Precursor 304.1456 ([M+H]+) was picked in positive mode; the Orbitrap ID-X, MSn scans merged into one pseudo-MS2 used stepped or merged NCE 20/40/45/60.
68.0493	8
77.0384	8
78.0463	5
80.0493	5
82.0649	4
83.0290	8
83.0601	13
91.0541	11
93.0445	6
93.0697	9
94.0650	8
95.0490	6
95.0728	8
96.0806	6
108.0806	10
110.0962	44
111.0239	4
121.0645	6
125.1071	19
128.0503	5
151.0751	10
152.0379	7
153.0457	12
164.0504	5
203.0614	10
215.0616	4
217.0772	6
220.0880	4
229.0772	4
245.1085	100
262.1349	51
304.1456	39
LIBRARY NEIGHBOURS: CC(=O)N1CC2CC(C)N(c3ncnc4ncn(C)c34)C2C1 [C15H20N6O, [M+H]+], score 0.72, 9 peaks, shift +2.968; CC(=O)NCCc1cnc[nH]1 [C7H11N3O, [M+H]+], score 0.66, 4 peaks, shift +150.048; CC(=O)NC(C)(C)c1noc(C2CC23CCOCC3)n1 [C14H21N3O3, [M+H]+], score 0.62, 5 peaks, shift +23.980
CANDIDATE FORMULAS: C16H18FN3O2 (+0.1 ppm), C7H20F2N7O2P (-0.3 ppm), C13H22ClF4N (+2.1 ppm); 14 CHNOPSFCl formulas within 5 ppm
FORMULA: C16H18FN3O2
PRECURSOR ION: C16H19FN3O2+
FRAGMENTS: 262.1349 C14H17FN3O+; 245.1085 C14H14FN2O+; 153.0457 C7H6FN2O+; 125.1071 C7H13N2+; 110.0962 C7H12N+
NEUTRAL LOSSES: C2H2O (ketene) to 262.1349
DIAGNOSTIC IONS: 77.0384 = phenyl
SMILES: CC(=O)N1CC2CC(C)N(c3nc4ccc(F)cc4o3)C2C1
